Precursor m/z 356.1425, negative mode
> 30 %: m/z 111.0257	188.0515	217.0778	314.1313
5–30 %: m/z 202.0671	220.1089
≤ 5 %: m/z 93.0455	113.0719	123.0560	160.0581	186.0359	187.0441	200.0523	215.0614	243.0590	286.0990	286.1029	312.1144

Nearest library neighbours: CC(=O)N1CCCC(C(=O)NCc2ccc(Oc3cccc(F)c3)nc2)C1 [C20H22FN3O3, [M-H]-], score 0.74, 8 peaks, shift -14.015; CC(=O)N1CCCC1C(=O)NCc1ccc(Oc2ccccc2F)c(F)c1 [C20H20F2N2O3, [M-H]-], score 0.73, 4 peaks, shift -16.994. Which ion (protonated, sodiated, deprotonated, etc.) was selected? [M-H]-. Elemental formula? C19H20FN3O3. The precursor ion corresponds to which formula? C19H19FN3O3-. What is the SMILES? CC(=O)N1CCCC1C(=O)NCc1ccnc(Oc2ccc(F)cc2)c1. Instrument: Bruker timsTOF Pro 2. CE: 40 eV. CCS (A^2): 189.4.
